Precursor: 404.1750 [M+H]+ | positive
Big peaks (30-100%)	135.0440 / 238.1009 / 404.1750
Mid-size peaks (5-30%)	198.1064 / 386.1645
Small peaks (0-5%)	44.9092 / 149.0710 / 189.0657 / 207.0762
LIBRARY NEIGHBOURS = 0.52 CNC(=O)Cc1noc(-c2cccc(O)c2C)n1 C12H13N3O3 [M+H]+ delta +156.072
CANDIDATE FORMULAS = C19H25N5O3S (-0.2 ppm), C12H19F6N9 (+2.4 ppm), C13H28Cl2FN7O2 (+2.9 ppm); 52 CHNOPSFCl formulas within 5 ppm
FORMULA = C19H25N5O3S
NEUTRAL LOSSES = H2O (water) to 386.1645
SMILES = COc1ccc(C(=O)NNC(=O)CSc2nnc(C3CCCCC3)n2C)cc1
INSTRUMENT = Orbitrap ID-X
COLLISION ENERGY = NCE 20
